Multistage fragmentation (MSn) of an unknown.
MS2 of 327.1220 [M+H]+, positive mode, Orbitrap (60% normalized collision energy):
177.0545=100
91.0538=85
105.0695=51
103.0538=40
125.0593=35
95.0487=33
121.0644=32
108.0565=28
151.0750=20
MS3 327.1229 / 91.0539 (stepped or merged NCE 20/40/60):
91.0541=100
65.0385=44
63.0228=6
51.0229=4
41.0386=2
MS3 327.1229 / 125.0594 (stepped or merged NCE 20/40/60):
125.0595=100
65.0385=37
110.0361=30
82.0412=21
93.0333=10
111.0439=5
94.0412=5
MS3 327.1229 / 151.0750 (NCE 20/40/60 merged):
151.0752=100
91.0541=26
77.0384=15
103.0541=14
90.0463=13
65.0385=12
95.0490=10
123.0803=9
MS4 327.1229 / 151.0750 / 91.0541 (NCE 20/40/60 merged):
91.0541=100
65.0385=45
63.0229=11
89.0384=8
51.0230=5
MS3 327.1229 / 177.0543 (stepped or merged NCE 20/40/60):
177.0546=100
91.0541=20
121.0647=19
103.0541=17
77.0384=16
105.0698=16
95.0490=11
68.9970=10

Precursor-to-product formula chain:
C19H19O5+, minus C12H12O5 gives C7H7+
C19H19O5+, minus C12H10O3 gives C7H9O2+
C19H19O5+, minus C10H8O3 gives C9H11O2+, minus C2H4O2 gives C7H7+
C19H19O5+, minus C9H10O2 gives C10H9O3+
1. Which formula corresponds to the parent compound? C19H18O5
2. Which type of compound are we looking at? Phenylpropanoids and polyketides / Coumarins and derivatives
3. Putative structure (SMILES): COc1cccc(OCCOc2ccc3c(C)cc(=O)oc3c2)c1
4. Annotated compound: 7-[2-(3-methoxyphenoxy)ethoxy]-4-methyl-2H-chromen-2-one
